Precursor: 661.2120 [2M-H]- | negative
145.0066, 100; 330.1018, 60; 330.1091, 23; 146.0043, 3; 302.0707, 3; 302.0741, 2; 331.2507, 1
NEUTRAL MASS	331.1103
FORMULA	C15H17N5O2S
FRAGMENTS	146.0043 C3H4N3O2S-, 145.0066 C4H5N2O2S-
SMILES	Cn1cc(S(=O)(=O)Nc2ccc3[nH]c(C4CCC4)nc3c2)cn1
INSTRUMENT	Bruker timsTOF Pro 2
COLLISION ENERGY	40 eV
CCS	239.6
